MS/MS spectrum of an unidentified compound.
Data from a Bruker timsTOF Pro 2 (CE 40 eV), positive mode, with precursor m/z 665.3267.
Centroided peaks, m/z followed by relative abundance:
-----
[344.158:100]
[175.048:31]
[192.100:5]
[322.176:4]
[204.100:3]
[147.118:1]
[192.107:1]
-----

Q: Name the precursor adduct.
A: [2M+Na]+
Q: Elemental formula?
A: C16H23N3O4
Q: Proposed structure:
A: Cc1cc(NC(=O)CCN2C(C(=O)O)CC3CCCCC32)no1
